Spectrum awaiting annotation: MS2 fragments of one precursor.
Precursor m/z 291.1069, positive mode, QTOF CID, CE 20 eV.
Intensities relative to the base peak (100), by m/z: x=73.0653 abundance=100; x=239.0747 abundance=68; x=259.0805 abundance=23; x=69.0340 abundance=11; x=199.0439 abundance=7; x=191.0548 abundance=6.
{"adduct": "[M+H]+", "formula": "C11H13F3N4O2", "groups": "methoxy; pyrazole; trifluoromethyl", "smiles": "Cn1cc(-c2noc(C(C)(C)OC)n2)c(C(F)(F)F)n1", "name": "5-(2-methoxypropan-2-yl)-3-[1-methyl-3-(trifluoromethyl)-1H-pyrazol-4-yl]-1,2,4-oxadiazole"}
